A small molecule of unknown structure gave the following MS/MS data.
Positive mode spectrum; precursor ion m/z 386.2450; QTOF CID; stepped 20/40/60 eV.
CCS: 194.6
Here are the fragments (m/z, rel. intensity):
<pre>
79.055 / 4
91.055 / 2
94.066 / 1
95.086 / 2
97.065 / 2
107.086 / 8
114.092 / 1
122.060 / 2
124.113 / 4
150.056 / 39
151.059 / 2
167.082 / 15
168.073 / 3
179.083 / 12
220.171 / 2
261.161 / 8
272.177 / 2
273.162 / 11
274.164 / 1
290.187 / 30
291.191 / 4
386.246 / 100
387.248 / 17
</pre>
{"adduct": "[M+H]+", "formula": "C22H31N3O3", "smiles": "CC1CC(C(=O)NCC23CCCC2N(C(=O)c2coc(CC4CC4)n2)CC3)C1"}
